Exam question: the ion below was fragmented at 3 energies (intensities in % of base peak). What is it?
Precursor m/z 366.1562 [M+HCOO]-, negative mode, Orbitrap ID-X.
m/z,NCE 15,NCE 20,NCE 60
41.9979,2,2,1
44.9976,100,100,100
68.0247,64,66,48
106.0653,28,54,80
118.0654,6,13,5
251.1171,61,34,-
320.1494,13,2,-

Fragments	320.1494 C18H18N5O-; 251.1171 C16H15N2O-; 118.0654 C8H8N-; 68.0247 C2H2N3-
Formula	C18H19N5O
Smiles	c1ccc(C)cc1NC(=O)NC(Cn1nccn1)c1ccccc1
